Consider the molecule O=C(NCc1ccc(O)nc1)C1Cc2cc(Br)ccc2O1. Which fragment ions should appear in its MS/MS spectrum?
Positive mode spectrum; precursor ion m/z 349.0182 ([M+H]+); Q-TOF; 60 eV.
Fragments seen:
dominant, 30-100% | 80.049 [C5H6N+] / 108.045 [C6H6NO+] / 118.041 [C8H6O+]
intermediate, 5-30% | 78.033 [C5H4N+] / 89.038 [C7H5+] / 90.045 [C7H6+] / 91.042 [C6H5N+] / 91.054 [C7H7+] / 102.046 [C8H6+] / 105.046 [C6H5N2+] / 123.055 [C6H7N2O+] / 133.039 [C7H5N2O+] / 135.055 [C7H7N2O+] / 151.051 [C7H7N2O2+] / 168.964 [C7H6Br+]
minor, 0-5% | 95.035 [C5H5NO+] / 96.043 [C5H6NO+] / 106.028 [C6H4NO+] / 125.070 [C6H9N2O+] / 136.062 [C7H8N2O+]
Collision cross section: 165.8
